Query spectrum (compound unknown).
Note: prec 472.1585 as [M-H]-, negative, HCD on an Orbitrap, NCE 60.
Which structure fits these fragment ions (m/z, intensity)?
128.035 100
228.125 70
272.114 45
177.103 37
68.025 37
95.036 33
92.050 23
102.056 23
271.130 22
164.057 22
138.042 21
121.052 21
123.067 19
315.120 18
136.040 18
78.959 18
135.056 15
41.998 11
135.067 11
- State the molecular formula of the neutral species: C20H23N7O7
- What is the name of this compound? Calcium levofolinate
- Compound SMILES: Nc1nc(=O)c2c([nH]1)NCC(CNc1ccc(C(=O)NC(CCC(=O)O)C(=O)O)cc1)N2C=O
- Where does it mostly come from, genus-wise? Homo
